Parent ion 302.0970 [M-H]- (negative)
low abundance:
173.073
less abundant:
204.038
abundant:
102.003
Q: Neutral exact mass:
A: 303.1041
Q: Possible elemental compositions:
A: C15H17N3O2S (+0.4 ppm), C12H16ClF2N5 (-6.4 ppm), C12H18ClF4NO (+9.8 ppm); 45 CHNOPSFCl formulas within 10 ppm
Q: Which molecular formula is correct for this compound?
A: C15H17N3O2S
Q: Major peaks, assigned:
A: 204.038 C10H8N2OS-; 173.073 C10H9N2O-; 102.003 C3H4NOS-
Q: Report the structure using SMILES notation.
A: C=CCNC(=O)CSCc1nc(-c2ccccc2C)no1
Q: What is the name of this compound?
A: 2-({[3-(2-methylphenyl)-1,2,4-oxadiazol-5-yl]methyl}sulfanyl)-N-(prop-2-en-1-yl)acetamide
Q: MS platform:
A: Bruker timsTOF Pro 2
Q: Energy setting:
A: 20/40/60 eV combined
Q: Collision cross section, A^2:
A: 167.9
